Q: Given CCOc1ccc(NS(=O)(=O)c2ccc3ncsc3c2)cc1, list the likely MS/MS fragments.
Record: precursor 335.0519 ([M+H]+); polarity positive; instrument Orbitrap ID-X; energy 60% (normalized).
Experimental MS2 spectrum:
109.052 (100, C6H7NO+), 108.044 (55, C6H6NO+), 137.083 (44, C8H11NO+), 80.049 (3, C5H6N+)
